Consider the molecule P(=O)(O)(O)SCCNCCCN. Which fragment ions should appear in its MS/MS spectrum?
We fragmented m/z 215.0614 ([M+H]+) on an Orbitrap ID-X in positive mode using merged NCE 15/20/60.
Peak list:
strong (>30%): 135.095 58.065
medium (5-30%): 215.062 118.068 84.081 61.010 56.049
weak (<5%): 101.107
